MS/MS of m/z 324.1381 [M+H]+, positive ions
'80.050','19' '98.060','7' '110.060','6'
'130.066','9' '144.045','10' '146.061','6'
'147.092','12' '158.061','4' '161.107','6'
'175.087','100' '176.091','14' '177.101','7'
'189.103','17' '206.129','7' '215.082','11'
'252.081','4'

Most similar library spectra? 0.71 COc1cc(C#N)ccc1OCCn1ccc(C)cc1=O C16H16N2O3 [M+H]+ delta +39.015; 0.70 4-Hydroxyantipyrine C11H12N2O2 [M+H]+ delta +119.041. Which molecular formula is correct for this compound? C15H21N3O3S. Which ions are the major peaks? 189.103 C11H13N2O+, 177.101 C10H13N2O+, 175.087 C10H11N2O+, 147.092 C9H11N2+, 144.045 C9H6NO+, 130.066 C9H8N+, 98.060 C5H8NO+, 80.050 C5H6N+. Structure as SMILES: C1(=O)CC(CNS(=O)(=O)CC2CC2)C(c2ccncc2)N1C. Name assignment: 1-cyclopropyl-N-{[(2R,3S)-1-methyl-5-oxo-2-(pyridin-4-yl)pyrrolidin-3-yl]methyl}methanesulfonamide. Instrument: Bruker timsTOF Pro 2. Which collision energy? 40 eV. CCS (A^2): 178.1.
